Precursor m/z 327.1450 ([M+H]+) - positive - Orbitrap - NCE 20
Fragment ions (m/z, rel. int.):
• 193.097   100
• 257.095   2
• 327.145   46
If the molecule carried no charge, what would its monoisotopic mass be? 326.1379
Candidate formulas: C15H20F2N4S (+0.2 ppm), C17H18N4O3 (-0.5 ppm), C10H18N10OS (-2.6 ppm), C12H18F4N4O2 (+3.5 ppm), C12H27ClN4S2 (+3.5 ppm); 24 CHNOPSFCl formulas within 5 ppm
Top-ranked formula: C17H18N4O3
Assign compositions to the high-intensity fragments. 193.097 C10H13N2O2+
Which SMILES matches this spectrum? O=C(NCCn1cc(-c2ccoc2)cn1)c1noc2c1CCCC2
